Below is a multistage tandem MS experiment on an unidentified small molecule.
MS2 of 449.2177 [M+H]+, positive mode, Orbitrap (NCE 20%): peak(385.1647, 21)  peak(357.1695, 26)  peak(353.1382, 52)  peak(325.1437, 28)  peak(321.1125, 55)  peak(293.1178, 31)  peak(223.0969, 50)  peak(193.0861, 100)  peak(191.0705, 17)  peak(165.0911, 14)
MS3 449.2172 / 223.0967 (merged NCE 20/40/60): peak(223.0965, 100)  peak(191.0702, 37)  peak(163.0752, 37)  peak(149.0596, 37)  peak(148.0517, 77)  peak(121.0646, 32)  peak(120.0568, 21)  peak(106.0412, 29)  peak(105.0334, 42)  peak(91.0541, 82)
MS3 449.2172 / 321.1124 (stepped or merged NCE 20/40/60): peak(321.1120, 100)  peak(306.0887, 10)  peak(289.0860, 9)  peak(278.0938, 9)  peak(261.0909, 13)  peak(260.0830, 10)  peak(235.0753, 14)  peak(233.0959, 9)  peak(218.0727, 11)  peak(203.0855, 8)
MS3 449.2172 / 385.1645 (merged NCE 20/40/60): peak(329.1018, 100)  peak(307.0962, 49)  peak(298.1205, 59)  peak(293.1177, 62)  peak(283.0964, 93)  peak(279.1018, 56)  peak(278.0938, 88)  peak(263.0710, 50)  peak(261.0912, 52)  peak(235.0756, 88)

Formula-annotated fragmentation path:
C24H33O8+, minus C12H18O4 gives C12H15O4+
C24H33O8+, minus C4H16O4 gives C20H17O4+
C24H33O8+, minus C2H8O2 gives C22H25O6+
Q: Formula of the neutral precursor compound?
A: C24H32O8
Q: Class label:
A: Organic oxygen compounds > Organooxygen compounds
Q: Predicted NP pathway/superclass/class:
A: Shikimates and Phenylpropanoids / Lignans / Neolignans
Q: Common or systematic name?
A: Isoasatone A
Q: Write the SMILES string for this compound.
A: C=CCC12C=C(OC)C(=O)C(OC)(OC)C1C1C(C=CC)=CC2(OC)C(=O)C1(OC)OC
Q: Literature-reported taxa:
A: Asarum splendens, Asarum fauriei and others
